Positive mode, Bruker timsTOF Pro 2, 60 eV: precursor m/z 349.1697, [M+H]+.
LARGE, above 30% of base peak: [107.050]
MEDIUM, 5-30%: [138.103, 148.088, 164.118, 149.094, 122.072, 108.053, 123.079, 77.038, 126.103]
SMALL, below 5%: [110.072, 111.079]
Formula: C17H24N4O2S
Fragments: 164.118 C9H14N3+, 148.088 C8H10N3+, 138.103 C7H12N3+, 126.103 C6H12N3+, 122.072 C6H8N3+, 110.072 C5H8N3+, 77.038 C6H5+
Diagnostic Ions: 77.038 = phenyl
Smiles: CC(C)c1nc2n(n1)CC(NCc1ccc(S(C)(=O)=O)cc1)CC2
